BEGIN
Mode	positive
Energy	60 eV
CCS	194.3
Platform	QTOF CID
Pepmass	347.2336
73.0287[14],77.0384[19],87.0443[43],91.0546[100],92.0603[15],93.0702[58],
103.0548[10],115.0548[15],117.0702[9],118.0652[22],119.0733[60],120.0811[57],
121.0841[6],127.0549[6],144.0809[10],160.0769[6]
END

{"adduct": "[M+H]+", "neutral_mass": "346.2256", "formula": "C20H30N2O3", "diagnostic_ions": "91.0546 = benzyl/tropylium, 77.0384 = phenyl", "groups": "amide; tertiary amine; benzene ring; piperidine", "smiles": "C1C(C)CC(C)CN1Cc1ccc(CNC(=O)C2COCCO2)cc1", "name": "N-({4-[(3,5-dimethylpiperidin-1-yl)methyl]phenyl}methyl)-1,4-dioxane-2-carboxamide"}
